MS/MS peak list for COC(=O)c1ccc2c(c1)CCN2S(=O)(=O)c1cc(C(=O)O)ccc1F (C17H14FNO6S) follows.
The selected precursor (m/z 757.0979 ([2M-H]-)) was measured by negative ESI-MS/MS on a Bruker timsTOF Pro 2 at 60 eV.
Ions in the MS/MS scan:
{"mz": [94.0219,95.0298,157.9838,176.0713,250.0863,334.0554,378.0450],
 "intensity": [4,2,28,100,3,6,5],
 "assignment": ["C6H3F-","C6H4F-","C6H3FO2S-","C10H10NO2-","","C16H13FNO4S-","C17H13FNO6S-"]}
CCS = 239.6
